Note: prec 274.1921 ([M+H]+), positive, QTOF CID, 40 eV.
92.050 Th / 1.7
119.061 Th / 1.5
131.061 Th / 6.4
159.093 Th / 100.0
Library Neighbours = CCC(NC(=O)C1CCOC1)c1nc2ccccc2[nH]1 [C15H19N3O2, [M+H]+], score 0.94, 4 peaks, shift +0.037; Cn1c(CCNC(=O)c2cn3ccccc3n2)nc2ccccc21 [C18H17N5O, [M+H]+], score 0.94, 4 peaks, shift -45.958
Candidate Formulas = C16H23N3O (+2.6 ppm), C14H28NO2P (-3.4 ppm), C15H28ClNO (-4.1 ppm), C11H23F4N3 (+7.4 ppm); 7 CHNOPSFCl formulas within 10 ppm
Formula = C16H23N3O
Smiles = CC1CN(CCCc2nc3ccccc3[nH]2)CC(C)O1
